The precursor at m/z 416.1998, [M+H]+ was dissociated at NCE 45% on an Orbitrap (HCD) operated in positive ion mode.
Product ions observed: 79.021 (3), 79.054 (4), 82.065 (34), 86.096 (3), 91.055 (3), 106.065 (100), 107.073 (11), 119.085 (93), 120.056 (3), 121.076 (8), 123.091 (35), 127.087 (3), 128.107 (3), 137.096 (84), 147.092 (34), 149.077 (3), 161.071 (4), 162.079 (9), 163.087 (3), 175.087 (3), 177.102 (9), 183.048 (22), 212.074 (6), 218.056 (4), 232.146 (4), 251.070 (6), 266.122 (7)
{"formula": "C22H29N3O3S", "smiles": "Cc1cc(C)c(S(=O)(=O)N2CCC(C(=O)NCc3ccc(C)nc3)CC2)c(C)c1"}
